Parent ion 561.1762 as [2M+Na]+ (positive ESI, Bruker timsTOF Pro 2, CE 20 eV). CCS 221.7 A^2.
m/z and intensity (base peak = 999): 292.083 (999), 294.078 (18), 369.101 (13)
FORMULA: C12H16ClN3O2
